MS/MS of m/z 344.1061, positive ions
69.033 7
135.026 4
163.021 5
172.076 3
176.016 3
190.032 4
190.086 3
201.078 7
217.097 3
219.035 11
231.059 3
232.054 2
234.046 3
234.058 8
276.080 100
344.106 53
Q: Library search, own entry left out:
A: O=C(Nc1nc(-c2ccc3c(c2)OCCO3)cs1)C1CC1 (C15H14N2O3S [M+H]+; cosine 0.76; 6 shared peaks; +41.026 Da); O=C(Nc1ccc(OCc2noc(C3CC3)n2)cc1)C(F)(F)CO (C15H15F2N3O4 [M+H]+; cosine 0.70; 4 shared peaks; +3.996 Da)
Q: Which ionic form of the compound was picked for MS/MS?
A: [M+H]+
Q: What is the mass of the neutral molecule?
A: 343.0991
Q: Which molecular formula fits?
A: C17H17N3O3S
Q: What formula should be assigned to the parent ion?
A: C17H18N3O3S+
Q: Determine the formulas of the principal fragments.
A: 276.080 C13H14N3O2S+; 190.032 C10H8NOS+; 69.033 C4H5O+
Q: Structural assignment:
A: Cc1sc(NC(=O)C2CC2)nc1-c1ccc2c(c1)N(C)C(=O)CO2
Q: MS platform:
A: Orbitrap ID-X, MSn scans merged into one pseudo-MS2
Q: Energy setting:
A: NCE 20/30/40/60 merged
